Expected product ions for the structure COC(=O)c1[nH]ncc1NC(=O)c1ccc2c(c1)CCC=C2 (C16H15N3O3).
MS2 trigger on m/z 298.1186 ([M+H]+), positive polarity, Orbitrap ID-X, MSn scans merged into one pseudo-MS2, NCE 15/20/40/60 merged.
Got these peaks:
strong, 30-100% at m/z 157.0648 [C11H9O+]	128.0620 [C10H8+].
medium, 5-30% at m/z 155.0604	147.0805	145.0648 [C10H9O+]	129.0699 [C10H9+]	127.0542 [C10H7+]	102.0463 [C8H6+]	78.0463 [C6H6+].
weak, 0-5% at m/z 95.0491	77.0385 [C6H5+].
